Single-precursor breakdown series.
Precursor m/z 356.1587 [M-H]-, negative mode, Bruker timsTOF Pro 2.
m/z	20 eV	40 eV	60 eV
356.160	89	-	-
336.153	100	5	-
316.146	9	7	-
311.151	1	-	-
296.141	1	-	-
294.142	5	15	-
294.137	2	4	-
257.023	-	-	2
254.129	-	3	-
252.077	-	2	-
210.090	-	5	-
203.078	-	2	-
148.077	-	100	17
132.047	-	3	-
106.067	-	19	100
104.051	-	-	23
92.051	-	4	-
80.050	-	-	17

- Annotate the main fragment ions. 336.153 C17H20F2N3O2-; 294.142 C15H18F2N3O-; 148.077 C9H10NO-; 104.051 C7H6N-; 80.050 C5H6N-
- Proposed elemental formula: C17H22F3N3O2
- Can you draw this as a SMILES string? CC(=O)Nc1ccc(C)c(C(=O)NCC2CCN(CC(F)(F)F)C2)c1
